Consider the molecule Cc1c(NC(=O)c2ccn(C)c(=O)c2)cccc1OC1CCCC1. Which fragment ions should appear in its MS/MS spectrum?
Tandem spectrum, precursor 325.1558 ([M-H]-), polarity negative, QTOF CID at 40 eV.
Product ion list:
s 30-100%: 148.040 [C8H6NO2-]. m 5-30%: 80.050 [C5H6N-]	108.045 [C6H6NO-]	108.052	241.061 [C13H9N2O3-]	241.064. w 0-5%: 78.035 [C5H4N-]	240.083.
CCS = 189.5
